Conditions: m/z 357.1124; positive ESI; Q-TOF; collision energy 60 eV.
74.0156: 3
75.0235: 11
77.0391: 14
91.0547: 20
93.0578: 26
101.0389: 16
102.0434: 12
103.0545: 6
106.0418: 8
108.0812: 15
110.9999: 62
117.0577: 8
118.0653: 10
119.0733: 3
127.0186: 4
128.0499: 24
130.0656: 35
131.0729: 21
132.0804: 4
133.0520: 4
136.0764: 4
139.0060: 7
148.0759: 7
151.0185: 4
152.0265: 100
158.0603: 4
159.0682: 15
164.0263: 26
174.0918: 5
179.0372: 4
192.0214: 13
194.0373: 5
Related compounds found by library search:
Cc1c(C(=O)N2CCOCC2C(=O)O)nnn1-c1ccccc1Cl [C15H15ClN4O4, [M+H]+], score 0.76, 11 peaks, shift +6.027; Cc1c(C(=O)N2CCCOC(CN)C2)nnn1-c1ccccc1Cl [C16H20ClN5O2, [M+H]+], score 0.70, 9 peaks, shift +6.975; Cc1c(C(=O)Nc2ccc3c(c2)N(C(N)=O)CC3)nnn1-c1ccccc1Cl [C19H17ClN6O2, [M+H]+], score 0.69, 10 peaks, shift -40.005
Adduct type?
[M+H]+
Formula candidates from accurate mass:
C18H17ClN4O2 (+3.1 ppm), C13H17FN6O3S (-4.4 ppm), C18H25ClOS2 (+4.5 ppm), C21H13FN4O (-6.2 ppm), C11H14ClFN10O (+7.5 ppm); 106 CHNOPSFCl formulas within 10 ppm
Formula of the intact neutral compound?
C18H17ClN4O2
Annotate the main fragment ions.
131.0729 C9H9N+, 130.0656 C9H8N+, 128.0499 C9H6N+, 110.9999 C6H4Cl+, 93.0578 C6H7N+
Compound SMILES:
CCc1ccc(O)c(NC(=O)c2nnn(-c3ccccc3Cl)c2C)c1
Compound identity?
1-(2-chlorophenyl)-N-(5-ethyl-2-hydroxyphenyl)-5-methyl-1H-1,2,3-triazole-4-carboxamide
